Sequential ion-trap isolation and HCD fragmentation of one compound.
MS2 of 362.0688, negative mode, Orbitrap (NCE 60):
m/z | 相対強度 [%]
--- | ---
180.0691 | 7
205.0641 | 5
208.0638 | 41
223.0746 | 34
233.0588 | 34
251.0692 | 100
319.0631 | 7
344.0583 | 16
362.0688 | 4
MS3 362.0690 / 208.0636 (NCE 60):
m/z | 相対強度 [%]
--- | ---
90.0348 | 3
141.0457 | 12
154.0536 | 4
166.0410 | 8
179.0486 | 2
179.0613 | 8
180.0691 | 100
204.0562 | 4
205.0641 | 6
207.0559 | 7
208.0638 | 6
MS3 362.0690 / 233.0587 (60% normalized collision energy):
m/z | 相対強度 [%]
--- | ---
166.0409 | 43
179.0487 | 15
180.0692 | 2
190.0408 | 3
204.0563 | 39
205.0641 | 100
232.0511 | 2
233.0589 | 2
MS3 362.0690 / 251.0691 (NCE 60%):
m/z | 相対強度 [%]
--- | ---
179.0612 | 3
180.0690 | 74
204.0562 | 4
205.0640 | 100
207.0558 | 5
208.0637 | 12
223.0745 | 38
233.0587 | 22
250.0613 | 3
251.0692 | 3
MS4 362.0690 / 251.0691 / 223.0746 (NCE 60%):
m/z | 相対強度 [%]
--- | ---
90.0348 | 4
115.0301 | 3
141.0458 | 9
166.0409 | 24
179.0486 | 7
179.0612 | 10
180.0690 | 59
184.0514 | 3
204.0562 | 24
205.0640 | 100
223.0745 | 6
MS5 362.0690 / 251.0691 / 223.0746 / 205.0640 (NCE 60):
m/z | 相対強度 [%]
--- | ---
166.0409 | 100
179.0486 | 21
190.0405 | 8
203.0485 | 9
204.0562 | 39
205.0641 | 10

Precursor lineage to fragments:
C20H13ClN3O2-, minus C6H6ClO gives C14H7N3O-
C20H13ClN3O2-, minus C6H4Cl gives C14H9N3O2-, minus CO gives C13H9N3O-, minus H2O gives C13H7N3-
Which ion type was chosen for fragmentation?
[M-H]-
Provide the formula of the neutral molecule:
C20H14ClN3O2
What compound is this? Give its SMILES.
NC(=O)c1ccc2nc(-c3ccc(Oc4ccc(Cl)cc4)cc3)[nH]c2c1
